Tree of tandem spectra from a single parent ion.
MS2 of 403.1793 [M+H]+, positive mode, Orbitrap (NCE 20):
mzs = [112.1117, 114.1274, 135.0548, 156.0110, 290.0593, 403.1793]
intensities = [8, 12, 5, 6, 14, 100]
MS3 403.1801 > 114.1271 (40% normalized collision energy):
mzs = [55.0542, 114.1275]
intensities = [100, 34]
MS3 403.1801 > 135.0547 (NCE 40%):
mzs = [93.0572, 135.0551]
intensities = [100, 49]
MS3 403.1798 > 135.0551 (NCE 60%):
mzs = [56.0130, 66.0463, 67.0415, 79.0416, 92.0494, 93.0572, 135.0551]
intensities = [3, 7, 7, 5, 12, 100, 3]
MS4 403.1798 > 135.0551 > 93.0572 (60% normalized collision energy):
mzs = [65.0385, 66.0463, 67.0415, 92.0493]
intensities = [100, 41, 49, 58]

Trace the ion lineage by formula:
C20H27N4O3S+ -(C13H11N3O3S)-> C7H16N+
C20H27N4O3S+ -(C13H20N2O2S)-> C7H7N2O+ -(CNO)-> C6H7N+
Q: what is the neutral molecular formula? C20H26N4O3S. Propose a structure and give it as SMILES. CC1CC(C)CN(S(=O)(=O)c2ccc(NC(=O)NCc3cccnc3)cc2)C1.
